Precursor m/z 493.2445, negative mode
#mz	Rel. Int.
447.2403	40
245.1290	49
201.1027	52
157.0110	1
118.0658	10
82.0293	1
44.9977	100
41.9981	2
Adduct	[M+HCOO]-
Neutral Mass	448.2474
Formula	C26H32N4O3
Fragments	447.2403 C26H31N4O3-, 245.1290 C14H17N2O2-, 201.1027 C12H13N2O-, 118.0658 C8H8N-
Neutral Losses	CH2O2 (formic acid from the adduct) to 447.2403
Smiles	CC(NC(=O)N1CC(c2ccccc2)C2COCCC21)c1ccc(NC(=O)NC2CC2)cc1
Instrument	Orbitrap ID-X
Collision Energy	NCE 20%
